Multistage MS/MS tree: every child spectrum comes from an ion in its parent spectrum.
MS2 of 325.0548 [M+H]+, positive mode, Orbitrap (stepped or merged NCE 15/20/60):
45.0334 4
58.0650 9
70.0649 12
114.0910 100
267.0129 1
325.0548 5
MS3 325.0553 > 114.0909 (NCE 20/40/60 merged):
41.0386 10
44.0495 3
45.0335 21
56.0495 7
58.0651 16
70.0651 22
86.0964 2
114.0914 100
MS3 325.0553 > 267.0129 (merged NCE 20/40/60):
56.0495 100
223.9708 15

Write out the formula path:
C14H18BrN2O2+ -(C8H6BrNO)-> C6H12NO+
C14H18BrN2O2+ -(C3H6O)-> C11H12BrN2O+
1. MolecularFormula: C14H17BrN2O2
2. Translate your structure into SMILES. C(O)CN(CCc1nc2cc(Br)ccc2o1)C1CC1
